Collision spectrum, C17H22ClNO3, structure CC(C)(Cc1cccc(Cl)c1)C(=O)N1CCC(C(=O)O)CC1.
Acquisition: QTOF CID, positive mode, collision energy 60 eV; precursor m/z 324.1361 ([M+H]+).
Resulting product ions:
82.066:21[C5H8N+] 89.039:63[C7H5+] 99.000:39 103.055:36 125.016:999[C7H6Cl+] 139.032:28
